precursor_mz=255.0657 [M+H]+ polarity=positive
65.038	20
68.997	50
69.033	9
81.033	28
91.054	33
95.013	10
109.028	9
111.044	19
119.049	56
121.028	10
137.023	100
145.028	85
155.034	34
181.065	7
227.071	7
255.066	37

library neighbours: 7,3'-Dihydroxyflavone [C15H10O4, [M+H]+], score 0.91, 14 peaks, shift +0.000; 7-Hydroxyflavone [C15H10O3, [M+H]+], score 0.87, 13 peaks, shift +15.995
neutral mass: 254.0579
candidate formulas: C7H12ClFN4O3 (+0.9 ppm), C6H12FN4O4P (+1.6 ppm), C15H10O4 (+2.0 ppm), C12H11FO5 (-2.5 ppm); 13 CHNOPSFCl formulas within 5 ppm
formula: C15H10O4
fragments: 145.028 C9H5O2+, 119.049 C8H7O+, 65.038 C5H5+
class: Flavones
np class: Shikimates and Phenylpropanoids; Flavonoids; Flavones
smiles: O=c1cc(-c2ccc(O)cc2)oc2cc(O)ccc12
name: 7,4'-Dihydroxyflavone
instrument: Orbitrap ID-X
collision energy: NCE 60%
